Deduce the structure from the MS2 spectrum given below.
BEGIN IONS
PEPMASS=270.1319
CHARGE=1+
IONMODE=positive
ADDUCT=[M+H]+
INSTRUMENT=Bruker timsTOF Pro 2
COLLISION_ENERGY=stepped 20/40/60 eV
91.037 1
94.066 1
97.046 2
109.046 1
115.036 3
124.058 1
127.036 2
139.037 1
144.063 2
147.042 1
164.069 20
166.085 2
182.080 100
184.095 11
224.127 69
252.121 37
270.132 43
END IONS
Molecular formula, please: C11H18F3NO3. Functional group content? amide, alcohol, trifluoromethyl. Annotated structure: CC(C)(O)C(=O)N1CCCC(O)(C(F)(F)F)CC1.
